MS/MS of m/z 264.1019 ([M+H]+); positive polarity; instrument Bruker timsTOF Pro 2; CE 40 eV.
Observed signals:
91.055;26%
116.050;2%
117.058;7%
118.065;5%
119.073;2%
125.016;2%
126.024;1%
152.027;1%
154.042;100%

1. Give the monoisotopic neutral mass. 263.0938
2. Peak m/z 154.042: C8H9ClN+
3. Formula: C12H14ClN5
4. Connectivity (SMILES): Cc1cccc(Cl)c1NCc1nnnn1C1CC1
